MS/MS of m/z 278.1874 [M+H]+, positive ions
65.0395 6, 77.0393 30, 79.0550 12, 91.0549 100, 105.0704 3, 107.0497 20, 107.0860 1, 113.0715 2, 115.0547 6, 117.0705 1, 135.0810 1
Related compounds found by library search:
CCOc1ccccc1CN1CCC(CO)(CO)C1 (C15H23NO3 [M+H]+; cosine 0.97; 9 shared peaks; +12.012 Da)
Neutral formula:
C15H23N3O2
Proposed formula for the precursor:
C15H24N3O2+
Major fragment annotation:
115.0547 C9H7+, 107.0497 C7H7O+, 91.0549 C7H7+, 79.0550 C6H7+, 77.0393 C6H5+, 65.0395 C5H5+
Which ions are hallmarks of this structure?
91.0549 = benzyl/tropylium, 77.0393 = phenyl
Give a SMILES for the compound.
C(C)Oc1ccccc1CN(C)CCN1CCNC1=O
Instrument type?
Bruker timsTOF Pro 2
CE:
60 eV
